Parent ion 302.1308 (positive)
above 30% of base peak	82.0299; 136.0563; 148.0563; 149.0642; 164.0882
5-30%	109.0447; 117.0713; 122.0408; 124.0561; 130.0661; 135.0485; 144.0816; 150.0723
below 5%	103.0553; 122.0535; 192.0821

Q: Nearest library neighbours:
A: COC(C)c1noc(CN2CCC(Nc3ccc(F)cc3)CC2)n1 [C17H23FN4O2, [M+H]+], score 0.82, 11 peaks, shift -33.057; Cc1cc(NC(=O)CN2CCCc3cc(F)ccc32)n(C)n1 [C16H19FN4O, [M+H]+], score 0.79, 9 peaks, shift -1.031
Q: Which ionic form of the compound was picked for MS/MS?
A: [M+H]+
Q: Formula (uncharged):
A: C16H16FN3O2
Q: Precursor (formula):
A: C16H17FN3O2+
Q: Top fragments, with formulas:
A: 164.0882 C10H11FN+, 150.0723 C9H9FN+, 149.0642 C9H8FN+, 148.0563 C9H7FN+, 136.0563 C8H7FN+, 135.0485 C8H6FN+, 124.0561 C7H7FN+, 109.0447 C7H6F+
Q: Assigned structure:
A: COc1cc(C(=O)N2CC(C)Cc3cccc(F)c32)ncn1
Q: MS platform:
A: Bruker timsTOF Pro 2
Q: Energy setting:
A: 60 eV
Q: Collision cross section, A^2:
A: 164.6
